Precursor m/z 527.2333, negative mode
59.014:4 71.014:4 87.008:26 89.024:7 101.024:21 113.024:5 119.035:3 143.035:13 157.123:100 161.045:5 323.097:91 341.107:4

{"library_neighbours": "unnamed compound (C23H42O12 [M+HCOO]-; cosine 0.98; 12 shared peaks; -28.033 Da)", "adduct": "[M+HCOO]-", "formula": "C21H38O12", "fragments": "323.097 C12H19O10-; 157.123 C9H17O2-; 87.008 C3H3O3-", "diagnostic_ions": "157.123 = fatty acyl carboxylate 9:0; 113.024 = hexuronic-acid or hexose ring fragment; 59.014 = acetate or sugar cross-ring ion", "smiles": "CC(C)CCCCCC(=O)OCC1OC(OC2OC(CO)C(O)C(O)C2O)C(O)C(O)C1O", "instrument": "Orbitrap ID-X", "collision_energy": "NCE 30"}
